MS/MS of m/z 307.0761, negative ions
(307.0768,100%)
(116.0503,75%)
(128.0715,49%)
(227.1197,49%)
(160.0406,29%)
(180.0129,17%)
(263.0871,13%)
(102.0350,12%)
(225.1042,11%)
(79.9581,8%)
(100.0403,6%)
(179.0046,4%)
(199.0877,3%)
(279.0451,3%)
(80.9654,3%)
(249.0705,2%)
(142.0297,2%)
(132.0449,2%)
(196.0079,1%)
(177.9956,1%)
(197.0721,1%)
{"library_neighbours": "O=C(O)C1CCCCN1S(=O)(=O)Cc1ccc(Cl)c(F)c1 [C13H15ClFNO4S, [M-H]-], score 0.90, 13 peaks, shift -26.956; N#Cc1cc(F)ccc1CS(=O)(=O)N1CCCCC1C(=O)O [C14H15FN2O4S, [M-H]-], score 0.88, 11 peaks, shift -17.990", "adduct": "[M-H]-", "formula": "C14H16N2O4S", "fragments": "263.0871 C13H15N2O2S-, 180.0129 C8H6NO2S-, 179.0046 C8H5NO2S-, 128.0715 C6H10NO2-, 116.0503 C8H6N-, 102.0350 C7H4N-, 100.0403 C4H6NO2-, 79.9581 O3S-", "groups": "carboxylic acid; nitrile; sulfonamide; benzene ring", "name": "2-[N-cyclobutyl(3-cyanophenyl)methanesulfonamido]acetic acid", "smiles": "C(c1cccc(C#N)c1)S(=O)(=O)N(CC(=O)O)C1CCC1", "instrument": "Bruker timsTOF Pro 2", "collision_energy": "stepped 20/40/60 eV", "ccs": "167.6"}
